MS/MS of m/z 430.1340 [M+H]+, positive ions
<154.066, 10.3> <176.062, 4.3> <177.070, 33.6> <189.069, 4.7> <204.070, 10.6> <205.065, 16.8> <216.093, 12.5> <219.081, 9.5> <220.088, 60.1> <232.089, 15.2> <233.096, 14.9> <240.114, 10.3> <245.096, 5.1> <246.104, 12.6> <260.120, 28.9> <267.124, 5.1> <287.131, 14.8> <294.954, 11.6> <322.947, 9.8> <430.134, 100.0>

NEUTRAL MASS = 429.1271
FORMULA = C20H20FN5O3S
FRAGMENTS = 287.131 C15H16FN4O+, 267.124 C15H15N4O+, 260.120 C14H15FN3O+, 246.104 C13H13FN3O+, 232.089 C12H11FN3O+, 220.088 C11H11FN3O+, 216.093 C12H11FN3+, 176.062 C9H7FN3+
GROUPS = methoxy; sulfonamide; benzene ring; pyridine; piperazine; pyrimidine; aryl fluoride
SMILES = COc1ccc(-c2ncnc(N3CCN(S(=O)(=O)c4cccnc4)CC3)c2F)cc1
INSTRUMENT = Orbitrap ID-X, MSn scans merged into one pseudo-MS2
COLLISION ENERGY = stepped or merged NCE 20/40/45/60
